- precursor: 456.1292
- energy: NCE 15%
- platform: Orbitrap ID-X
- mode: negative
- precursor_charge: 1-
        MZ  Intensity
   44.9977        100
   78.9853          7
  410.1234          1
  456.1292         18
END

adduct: [M+HCOO]-
formula: C17H24F3NO5S
fragments: 78.9853 CH3O2S-
rdbe: 5
smiles: CN(C1c2cc(OCCCC(F)(F)F)ccc2OC(C)(C)C1O)S(C)(=O)=O
